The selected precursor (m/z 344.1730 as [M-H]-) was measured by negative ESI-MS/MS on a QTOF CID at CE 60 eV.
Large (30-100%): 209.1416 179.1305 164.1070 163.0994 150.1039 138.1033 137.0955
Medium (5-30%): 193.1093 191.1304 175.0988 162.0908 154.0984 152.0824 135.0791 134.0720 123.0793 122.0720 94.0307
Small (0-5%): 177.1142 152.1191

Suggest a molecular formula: C17H23N5O3. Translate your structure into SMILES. CC(C)(C)c1n[nH]c(C2CN(C(=O)Cn3ccccc3=O)CCO2)n1.
